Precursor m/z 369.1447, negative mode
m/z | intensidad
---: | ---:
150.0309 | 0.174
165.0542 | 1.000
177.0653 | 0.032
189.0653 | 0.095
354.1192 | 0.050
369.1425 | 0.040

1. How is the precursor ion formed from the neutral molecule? [M-H]-
2. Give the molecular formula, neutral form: C20H22N2O5
3. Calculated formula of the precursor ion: C20H21N2O5-
4. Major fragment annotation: 189.0653 C10H9N2O2-; 165.0542 C9H9O3-; 150.0309 C8H6O3-
5. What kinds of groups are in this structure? lactam, ketone, methoxy, aniline nitrogen, benzene ring
6. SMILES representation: COc1ccc(C(=O)CCNc2ccc3c(c2)OC(C)C(=O)N3)cc1OC
7. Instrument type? Orbitrap ID-X
8. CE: NCE 20
